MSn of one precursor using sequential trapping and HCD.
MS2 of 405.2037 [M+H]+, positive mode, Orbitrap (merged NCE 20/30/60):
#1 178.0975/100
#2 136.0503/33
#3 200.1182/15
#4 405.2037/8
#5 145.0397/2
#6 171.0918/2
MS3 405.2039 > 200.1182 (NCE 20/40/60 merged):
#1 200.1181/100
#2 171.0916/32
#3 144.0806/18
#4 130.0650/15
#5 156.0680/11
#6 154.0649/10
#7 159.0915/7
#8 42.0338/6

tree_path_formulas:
C22H25N6O2+ -(C10H11N3O2)-> C12H14N3+
What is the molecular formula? C22H24N6O2. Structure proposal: Cn1nc2c(c1NC(=O)C(=O)N1CCc3c(cnn3-c3ccccc3)C1)CCCC2.
